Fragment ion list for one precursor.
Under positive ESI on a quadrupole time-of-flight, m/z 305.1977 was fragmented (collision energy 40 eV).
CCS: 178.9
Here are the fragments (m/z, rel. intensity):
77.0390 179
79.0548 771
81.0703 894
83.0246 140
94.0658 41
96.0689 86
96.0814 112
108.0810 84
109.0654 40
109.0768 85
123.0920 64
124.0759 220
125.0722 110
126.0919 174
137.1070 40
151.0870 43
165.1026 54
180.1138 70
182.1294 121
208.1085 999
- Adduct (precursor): [M+H]+
- What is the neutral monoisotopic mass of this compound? 304.1899
- Peak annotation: 208.1085 C10H14N3O2+; 81.0703 C6H9+; 79.0548 C6H7+
- Which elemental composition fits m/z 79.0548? C6H7+
- The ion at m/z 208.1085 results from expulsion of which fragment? C6H11N
- Deduce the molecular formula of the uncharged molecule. C16H24N4O2
- Annotation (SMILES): Cc1noc(CC2CCCN(C(=O)NCC=CC3CC3)C2)n1
